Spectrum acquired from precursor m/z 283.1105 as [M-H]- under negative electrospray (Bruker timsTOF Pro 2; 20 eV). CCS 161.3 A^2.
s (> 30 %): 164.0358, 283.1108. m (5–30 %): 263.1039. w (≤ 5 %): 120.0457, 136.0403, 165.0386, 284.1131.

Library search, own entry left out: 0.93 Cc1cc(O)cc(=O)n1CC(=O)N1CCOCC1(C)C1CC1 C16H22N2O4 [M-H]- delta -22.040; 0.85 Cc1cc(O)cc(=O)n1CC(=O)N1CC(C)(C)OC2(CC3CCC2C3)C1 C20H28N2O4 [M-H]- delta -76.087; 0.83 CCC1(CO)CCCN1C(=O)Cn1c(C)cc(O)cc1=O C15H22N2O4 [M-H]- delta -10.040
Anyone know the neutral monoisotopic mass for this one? 284.1172
What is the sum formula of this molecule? C13H17FN2O4
What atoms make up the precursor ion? C13H16FN2O4-
For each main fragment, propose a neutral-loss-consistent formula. 263.1039 C13H15N2O4-; 164.0358 C8H6NO3-; 136.0403 C7H6NO2-
Observed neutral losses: FH (hydrogen fluoride) to 263.1039
Detected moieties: amide; alcohol; pyridine; pyrrolidine
Output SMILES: Cc1cc(O)cc(=O)n1CC(=O)N1CC(F)CC1CO
